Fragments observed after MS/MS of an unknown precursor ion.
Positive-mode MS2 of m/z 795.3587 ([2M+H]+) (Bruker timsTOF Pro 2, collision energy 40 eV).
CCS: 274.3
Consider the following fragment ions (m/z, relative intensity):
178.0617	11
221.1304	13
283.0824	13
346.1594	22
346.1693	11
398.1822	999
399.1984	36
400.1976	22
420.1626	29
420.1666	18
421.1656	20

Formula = C20H23N5O4
Smiles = O=C1CCC(c2noc(-c3cccc4[nH]c(=O)[nH]c34)n2)CN1CC1CCOCC1
